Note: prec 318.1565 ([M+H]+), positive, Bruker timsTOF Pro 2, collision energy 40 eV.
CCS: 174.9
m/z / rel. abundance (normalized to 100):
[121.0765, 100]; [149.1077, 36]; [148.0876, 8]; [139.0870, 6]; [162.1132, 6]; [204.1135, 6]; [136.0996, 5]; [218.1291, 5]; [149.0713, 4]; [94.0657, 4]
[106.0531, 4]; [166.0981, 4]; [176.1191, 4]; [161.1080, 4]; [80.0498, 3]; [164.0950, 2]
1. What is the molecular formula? C15H19N5O3
2. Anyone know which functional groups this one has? amide, aniline nitrogen, pyridine, pyrazole
3. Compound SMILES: CN(C)c1ccnc(C(=O)NC2COCC2Oc2cn[nH]c2)c1
4. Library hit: 4-(dimethylamino)-N-[(3S,4S)-4-(1H-pyrazol-4-yloxy)oxolan-3-yl]pyridine-2-carboxamide
